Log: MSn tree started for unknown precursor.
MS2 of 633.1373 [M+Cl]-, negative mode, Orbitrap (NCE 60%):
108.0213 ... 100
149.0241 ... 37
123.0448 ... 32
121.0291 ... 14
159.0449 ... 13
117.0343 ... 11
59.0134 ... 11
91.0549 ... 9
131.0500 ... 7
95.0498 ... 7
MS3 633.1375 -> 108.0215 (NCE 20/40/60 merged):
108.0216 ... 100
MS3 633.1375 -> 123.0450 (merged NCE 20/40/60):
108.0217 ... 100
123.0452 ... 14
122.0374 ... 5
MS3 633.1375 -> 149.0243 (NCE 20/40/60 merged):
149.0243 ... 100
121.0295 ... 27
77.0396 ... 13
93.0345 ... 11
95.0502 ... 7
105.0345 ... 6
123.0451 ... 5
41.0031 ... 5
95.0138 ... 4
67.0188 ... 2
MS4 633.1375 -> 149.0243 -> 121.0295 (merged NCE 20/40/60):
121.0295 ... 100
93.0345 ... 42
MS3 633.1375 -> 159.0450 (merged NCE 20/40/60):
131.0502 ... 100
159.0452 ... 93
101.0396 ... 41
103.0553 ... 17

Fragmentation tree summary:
C30H30ClO13- -(C24H26ClO11)-> C6H4O2-
C30H30ClO13- -(C23H23ClO11)-> C7H7O2-
C30H30ClO13- -(C22H25ClO10)-> C8H5O3- -(CO)-> C7H5O2-
C30H30ClO13- -(C20H23ClO11)-> C10H7O2-
formula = C30H30O13
smiles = O=C1C=CC(O)(CC(=O)OCC2OC(OC(=O)CC3(O)C=CC(=O)C=C3)C(OC(=O)Cc3ccccc3)C(O)C2O)C=C1
name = Jacaglabroside b
